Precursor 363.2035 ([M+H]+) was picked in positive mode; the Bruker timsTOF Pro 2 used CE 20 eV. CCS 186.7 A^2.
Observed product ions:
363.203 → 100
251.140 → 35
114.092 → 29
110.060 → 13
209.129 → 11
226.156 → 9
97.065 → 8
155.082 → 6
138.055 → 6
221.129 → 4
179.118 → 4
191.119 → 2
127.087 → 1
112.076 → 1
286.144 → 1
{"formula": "C18H26N4O4", "groups": "amide", "smiles": "Cc1noc(C)c1CC(=O)NC(c1nc(C(C)C)no1)C1CCOCC1"}
